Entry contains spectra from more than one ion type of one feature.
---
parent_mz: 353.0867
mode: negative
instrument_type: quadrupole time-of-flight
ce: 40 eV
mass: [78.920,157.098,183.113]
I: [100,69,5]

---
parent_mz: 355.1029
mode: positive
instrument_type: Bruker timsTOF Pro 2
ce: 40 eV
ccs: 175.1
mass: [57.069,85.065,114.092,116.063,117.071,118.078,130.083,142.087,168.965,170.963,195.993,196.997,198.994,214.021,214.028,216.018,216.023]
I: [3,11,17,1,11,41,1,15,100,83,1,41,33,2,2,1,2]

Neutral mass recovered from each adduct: 354.0940 from 353.0867 as [M-H]-, 354.0956 from 355.1029 as [M+H]+.
Formula	C16H23BrN2O2
Fragments	from the [M+H]+ precursor, 196.997 C9H10Br+, 168.965 C7H6Br+, 142.087 C7H12NO2+, 118.078 C9H10+, 114.092 C6H12NO+
Smiles	CC(Cc1ccc(Br)cc1)NC(=O)CNC(=O)C(C)(C)C
Name	N-({[1-(4-bromophenyl)propan-2-yl]carbamoyl}methyl)-2,2-dimethylpropanamide
